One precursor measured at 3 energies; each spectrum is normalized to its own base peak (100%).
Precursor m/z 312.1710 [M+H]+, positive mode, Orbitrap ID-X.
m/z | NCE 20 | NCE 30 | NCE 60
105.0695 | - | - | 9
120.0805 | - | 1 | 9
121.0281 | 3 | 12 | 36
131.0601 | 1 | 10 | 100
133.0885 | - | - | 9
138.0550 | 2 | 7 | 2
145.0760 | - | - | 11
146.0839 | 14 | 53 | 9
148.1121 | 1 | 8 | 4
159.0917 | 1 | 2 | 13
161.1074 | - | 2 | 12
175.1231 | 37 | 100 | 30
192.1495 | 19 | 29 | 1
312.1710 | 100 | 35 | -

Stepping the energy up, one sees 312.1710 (C18H22N3O2+) lose its lead to 131.0601 (C8H7N2+).
fragments	192.1495 C11H18N3+; 175.1231 C11H15N2+; 161.1074 C10H13N2+; 159.0917 C10H11N2+; 146.0839 C9H10N2+; 145.0760 C9H9N2+; 131.0601 C8H7N2+; 121.0281 C7H5O2+
formula	C18H21N3O2
class	Benzenoids > Benzene and substituted derivatives > Benzoic acids and derivatives
smiles	CCN(CC)c1ccc(C=NNC(=O)c2ccc(O)cc2)cc1
